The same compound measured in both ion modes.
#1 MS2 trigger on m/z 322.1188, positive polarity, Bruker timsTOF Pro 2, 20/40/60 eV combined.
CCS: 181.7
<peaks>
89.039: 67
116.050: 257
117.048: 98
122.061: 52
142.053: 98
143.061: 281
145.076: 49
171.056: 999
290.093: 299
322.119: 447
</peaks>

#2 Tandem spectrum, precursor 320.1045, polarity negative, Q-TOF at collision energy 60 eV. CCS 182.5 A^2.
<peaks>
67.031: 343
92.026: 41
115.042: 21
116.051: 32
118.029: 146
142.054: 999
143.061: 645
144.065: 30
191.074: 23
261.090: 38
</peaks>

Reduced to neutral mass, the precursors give 321.1115 from 322.1188 as [M+H]+; 321.1118 from 320.1045 as [M-H]-.
Question: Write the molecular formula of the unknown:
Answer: C18H15N3O3
Question: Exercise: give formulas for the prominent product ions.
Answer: from the [M-H]- precursor, 143.061 C9H7N2-, 142.054 C9H6N2-, 118.029 C7H4NO-, 67.031 C3H3N2-
Question: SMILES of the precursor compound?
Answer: c1ccnn1-c1ccc(C(=O)Nc2ccc(C(=O)OC)cc2)cc1
Question: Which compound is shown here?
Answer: methyl 4-[4-(1H-pyrazol-1-yl)benzamido]benzoate
